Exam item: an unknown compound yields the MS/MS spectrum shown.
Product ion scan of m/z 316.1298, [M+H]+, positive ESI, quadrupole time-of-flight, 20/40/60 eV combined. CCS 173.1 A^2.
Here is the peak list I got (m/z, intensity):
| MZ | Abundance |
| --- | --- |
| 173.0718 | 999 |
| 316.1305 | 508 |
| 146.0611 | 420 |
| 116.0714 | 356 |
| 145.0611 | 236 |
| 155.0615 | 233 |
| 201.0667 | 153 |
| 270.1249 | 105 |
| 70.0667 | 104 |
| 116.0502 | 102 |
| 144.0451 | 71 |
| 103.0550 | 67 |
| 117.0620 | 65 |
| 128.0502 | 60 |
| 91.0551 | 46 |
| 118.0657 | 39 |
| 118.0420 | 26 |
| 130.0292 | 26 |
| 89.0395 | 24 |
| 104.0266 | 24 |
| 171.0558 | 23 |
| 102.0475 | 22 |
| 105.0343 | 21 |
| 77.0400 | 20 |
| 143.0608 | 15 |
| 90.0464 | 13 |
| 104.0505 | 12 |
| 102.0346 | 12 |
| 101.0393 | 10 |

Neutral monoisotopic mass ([M+H]+): 316.1298 - 1.0073 = 315.1225 Da
Within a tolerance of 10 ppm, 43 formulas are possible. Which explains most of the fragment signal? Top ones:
C16H17N3O4 +2.0 ppm, 94%
C10H18N7O3P +5.2 ppm, 88%
C14H14FN7O -5.9 ppm, 77%
C9H14FN9O3 +6.9 ppm, 95%
Candidate C16H17N3O4 preferred (+2.0 ppm, RDBE 10); candidates such as C9H14FN9O3 achieve the same coverage only with more heteroatom kinds.
Fragment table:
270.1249 C15H16N3O2+, loss of formic acid (or H2O + CO) (CH2O2)
201.0667 C11H9N2O2+, loss of C5H9NO2
173.0718 C10H9N2O+, loss of C6H9NO3
155.0615 C10H7N2+, loss of C6H11NO4
144.0451 C9H6NO+, loss of C7H12N2O3
116.0714 C5H10NO2+, loss of C11H8N2O2
70.0667 C4H8N+, loss of C12H10N2O4; pyrrolinium (proline/pyrrolidine immonium)
For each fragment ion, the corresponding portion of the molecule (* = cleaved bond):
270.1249 *C1CCCN1C(=O)Cc1nn(C)c(=O)c2ccccc12
201.0667 *C(=O)Cc1nn(C)c(=O)c2ccccc12
173.0718 *Cc1nn(C)c(=O)c2ccccc12
116.0714 *N1CCCC1C(=O)O
Structure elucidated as Cn1nc(CC(=O)N2CCCC2C(=O)O)c2ccccc2c1=O; its formula is C16H17N3O4.
